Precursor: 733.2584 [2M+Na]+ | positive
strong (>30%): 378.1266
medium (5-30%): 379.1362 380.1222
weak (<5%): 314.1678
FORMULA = C19H21N3O2S
INSTRUMENT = Bruker timsTOF Pro 2
COLLISION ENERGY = stepped 20/40/60 eV
CCS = 261.7
